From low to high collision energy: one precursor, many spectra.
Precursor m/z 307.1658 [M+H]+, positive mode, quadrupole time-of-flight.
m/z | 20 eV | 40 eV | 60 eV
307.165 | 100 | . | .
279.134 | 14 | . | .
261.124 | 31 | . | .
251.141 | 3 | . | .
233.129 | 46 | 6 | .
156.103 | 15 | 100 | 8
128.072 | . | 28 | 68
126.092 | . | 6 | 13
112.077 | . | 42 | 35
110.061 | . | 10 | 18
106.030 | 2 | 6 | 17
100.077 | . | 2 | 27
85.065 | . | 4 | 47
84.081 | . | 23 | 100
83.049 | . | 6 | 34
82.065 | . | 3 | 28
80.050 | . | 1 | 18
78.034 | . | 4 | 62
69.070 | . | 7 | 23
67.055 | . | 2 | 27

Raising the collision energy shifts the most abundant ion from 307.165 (C16H23N2O4+) to 84.081 (C5H10N+).
1. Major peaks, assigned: 279.134 C14H19N2O4+, 261.124 C14H17N2O3+, 233.129 C13H17N2O2+, 156.103 C8H14NO2+, 128.072 C6H10NO2+, 126.092 C7H12NO+, 112.077 C6H10NO+, 110.061 C6H8NO+
2. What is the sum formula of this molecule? C16H22N2O4
3. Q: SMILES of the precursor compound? CCOCC1CCN(C(=O)c2ccc(C(=O)OCC)cn2)C1
